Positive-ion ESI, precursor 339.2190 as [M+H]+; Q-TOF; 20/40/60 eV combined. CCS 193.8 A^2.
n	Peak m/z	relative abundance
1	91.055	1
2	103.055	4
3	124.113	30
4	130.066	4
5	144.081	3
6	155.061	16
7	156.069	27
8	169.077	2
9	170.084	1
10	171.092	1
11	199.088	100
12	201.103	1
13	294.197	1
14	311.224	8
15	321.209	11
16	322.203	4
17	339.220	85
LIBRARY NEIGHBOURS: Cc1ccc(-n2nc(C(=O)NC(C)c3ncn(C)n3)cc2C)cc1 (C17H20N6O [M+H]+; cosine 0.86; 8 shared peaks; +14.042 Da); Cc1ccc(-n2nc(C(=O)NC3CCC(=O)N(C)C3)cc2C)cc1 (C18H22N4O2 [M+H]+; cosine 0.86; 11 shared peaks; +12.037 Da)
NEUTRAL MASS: 338.2107
FORMULA: C20H26N4O
GROUPS: amide, secondary amine, benzene ring, piperidine, pyrazole
SMILES: c1cc(C)ccc1-n1nc(C(=O)NC2CC2C2CCNCC2)cc1C
